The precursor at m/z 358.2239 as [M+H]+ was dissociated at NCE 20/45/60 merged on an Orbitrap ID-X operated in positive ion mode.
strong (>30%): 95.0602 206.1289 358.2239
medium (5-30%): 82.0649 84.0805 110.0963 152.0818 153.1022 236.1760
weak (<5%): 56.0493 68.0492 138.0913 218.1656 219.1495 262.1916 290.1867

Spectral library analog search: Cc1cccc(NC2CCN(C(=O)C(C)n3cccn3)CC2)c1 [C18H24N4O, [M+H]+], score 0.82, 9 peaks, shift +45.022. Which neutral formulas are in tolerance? C19H27N5O2 (+0.4 ppm), C19H35NOS2 (+1.7 ppm), C14H27F4N5O (+4.1 ppm), C16H33F2NO3S (+4.8 ppm); 16 CHNOPSFCl formulas within 5 ppm. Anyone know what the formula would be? C19H27N5O2. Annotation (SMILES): n1cccn1C(C)C(=O)N1CCC(COc2ccc(C(C)(C)C)nn2)C1.
